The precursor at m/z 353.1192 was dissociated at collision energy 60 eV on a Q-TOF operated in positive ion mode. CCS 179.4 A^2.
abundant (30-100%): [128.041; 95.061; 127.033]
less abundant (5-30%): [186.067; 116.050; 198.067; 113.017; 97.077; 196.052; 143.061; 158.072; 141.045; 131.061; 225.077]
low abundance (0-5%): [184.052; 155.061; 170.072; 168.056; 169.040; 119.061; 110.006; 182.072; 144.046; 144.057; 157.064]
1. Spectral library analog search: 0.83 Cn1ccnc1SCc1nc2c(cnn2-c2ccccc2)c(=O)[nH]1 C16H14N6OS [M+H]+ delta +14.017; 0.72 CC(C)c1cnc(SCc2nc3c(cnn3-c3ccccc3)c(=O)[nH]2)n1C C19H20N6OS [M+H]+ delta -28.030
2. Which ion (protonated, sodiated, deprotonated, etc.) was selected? [M+H]+
3. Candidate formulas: C17H22ClN2O2P (+3.4 ppm), C17H16N6OS (+3.7 ppm), C19H14F2N4O (-4.7 ppm), C19H25ClS2 (+9.4 ppm), C18H19ClF2N2O (-9.9 ppm); 100 CHNOPSFCl formulas within 10 ppm
4. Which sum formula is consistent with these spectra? C17H16N6OS
5. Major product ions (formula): 128.041 C5H8N2S+; 127.033 C5H7N2S+; 113.017 C4H5N2S+; 97.077 C5H9N2+; 95.061 C5H7N2+
6. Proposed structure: C(Sc1nc(C)c(C)[nH]1)c1nc2c(cnn2-c2ccccc2)c(=O)[nH]1
7. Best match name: 6-{[(4,5-dimethyl-1H-imidazol-2-yl)sulfanyl]methyl}-1-phenyl-1H,4H,5H-pyrazolo[3,4-d]pyrimidin-4-one
